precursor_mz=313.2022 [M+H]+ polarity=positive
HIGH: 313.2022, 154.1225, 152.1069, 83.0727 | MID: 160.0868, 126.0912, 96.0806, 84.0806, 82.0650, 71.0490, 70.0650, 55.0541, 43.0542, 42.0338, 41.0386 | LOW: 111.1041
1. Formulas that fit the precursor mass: C18H24N4O (-0.3 ppm), C15H25FN4O2 (-3.9 ppm), C17H28O5 (+4.0 ppm); 11 CHNOPSFCl formulas within 5 ppm
2. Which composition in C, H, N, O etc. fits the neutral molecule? C18H24N4O
3. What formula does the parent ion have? C18H25N4O+
4. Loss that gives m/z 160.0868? C9H15NO
5. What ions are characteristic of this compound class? 84.0806 = tetrahydropyridinium (piperidine type)
6. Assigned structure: Cc1ccc2ncnc(NC3CCN(C4CCOC4)CC3)c2c1
7. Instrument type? Orbitrap ID-X, MSn scans merged into one pseudo-MS2
8. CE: stepped or merged NCE 20/40/45/60
